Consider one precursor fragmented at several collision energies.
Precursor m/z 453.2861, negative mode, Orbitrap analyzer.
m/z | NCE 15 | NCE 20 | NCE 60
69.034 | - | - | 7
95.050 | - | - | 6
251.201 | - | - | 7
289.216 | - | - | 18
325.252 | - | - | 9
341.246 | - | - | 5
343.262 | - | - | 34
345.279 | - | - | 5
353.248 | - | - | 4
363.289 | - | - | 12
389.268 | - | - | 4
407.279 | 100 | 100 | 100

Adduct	[M+HCOO]-
Formula	C24H40O5
Np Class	Terpenoids; Steroids; Cholane steroids
Smiles	CC(CCC(=O)O)C1CCC2C3C(O)CC4CC(O)CCC4(C)C3CC(O)C12C
